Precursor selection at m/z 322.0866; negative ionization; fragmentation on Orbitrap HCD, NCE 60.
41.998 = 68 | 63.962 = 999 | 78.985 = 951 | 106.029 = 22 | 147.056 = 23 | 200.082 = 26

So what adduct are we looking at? [M-H]-. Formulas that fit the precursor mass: C14H17N3O4S (-0.3 ppm), C14H23ClFNS2 (-1.8 ppm), C14H15ClFN5O (-3.2 ppm), C15H18FN3S2 (+3.9 ppm), C7H20ClFN5O4P (+4.1 ppm); 32 CHNOPSFCl formulas within 5 ppm. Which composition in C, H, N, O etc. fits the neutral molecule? C14H17N3O4S. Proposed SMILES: Cc1ccc(-c2cc(C(=O)N3CCC(S(C)(=O)=O)C3)n[nH]2)o1.
